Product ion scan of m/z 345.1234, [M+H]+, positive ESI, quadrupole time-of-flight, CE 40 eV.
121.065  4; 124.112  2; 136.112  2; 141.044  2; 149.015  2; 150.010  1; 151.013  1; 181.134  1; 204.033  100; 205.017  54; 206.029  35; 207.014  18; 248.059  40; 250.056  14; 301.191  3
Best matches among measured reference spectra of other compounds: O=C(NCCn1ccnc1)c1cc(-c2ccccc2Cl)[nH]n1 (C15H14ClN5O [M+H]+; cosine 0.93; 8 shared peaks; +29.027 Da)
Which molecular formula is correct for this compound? C16H17ClN6O
Peak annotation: 248.059 C12H11ClN3O+, 205.017 C10H6ClN2O+, 204.033 C10H7ClN3+
What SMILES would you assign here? CCc1nncn1CCNC(=O)c1cc(-c2ccccc2Cl)[nH]n1
